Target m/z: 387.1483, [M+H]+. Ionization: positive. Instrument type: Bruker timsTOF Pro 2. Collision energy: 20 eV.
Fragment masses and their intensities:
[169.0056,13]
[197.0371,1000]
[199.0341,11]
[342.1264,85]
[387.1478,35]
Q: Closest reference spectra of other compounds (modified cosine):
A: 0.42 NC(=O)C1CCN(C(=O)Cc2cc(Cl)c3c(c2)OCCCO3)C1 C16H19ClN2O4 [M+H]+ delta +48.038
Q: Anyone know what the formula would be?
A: C21H23ClN2O3
Q: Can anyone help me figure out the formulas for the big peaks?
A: 342.1264 C20H21ClNO2+; 197.0371 C10H10ClO2+
Q: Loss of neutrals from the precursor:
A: CH3NO (formamide (or NH3 + CO)) to 342.1264
Q: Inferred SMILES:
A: CC1CC(C(N)=O)c2ccccc2N1Cc1cc(Cl)c2c(c1)OCCCO2
Q: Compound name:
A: 1-[(9-chloro-3,4-dihydro-2H-1,5-benzodioxepin-7-yl)methyl]-2-methyl-1,2,3,4-tetrahydroquinoline-4-carboxamide
